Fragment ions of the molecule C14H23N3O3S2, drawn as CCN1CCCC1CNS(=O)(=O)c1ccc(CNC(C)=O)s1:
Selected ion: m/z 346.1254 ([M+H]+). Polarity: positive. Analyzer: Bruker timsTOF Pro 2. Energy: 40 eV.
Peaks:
346.1260,"4.4"|191.0850,"5.2"|128.0171,"2.5"|112.1124,"100.0"|112.0220,"6.5"|110.0967,"4.4"|98.0969,"29.7"|84.0810,"38.5"
CCS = 177.5
